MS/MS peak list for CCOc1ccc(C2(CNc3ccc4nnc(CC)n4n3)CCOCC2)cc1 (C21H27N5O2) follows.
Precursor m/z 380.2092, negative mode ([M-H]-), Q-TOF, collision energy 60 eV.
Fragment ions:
# m/z	relative abundance (%)	label
120.057	7
132.044	18
145.027	3
145.066	62	C10H9O-
147.067	100	C7H7N4-
148.075	3
175.075	5	C11H11O2-
Ion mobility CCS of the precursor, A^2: 202.0
